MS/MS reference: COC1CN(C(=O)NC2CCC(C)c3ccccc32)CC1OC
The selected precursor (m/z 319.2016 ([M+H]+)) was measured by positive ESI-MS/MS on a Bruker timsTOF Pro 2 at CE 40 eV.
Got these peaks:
strong (>30%): 100.0396 145.1015
medium (5-30%): 68.0500 91.0546 100.0762 105.0701 117.0700 130.0778 158.0815
weak (<5%): 126.0549 132.1023 143.0859
Collision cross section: 178.1
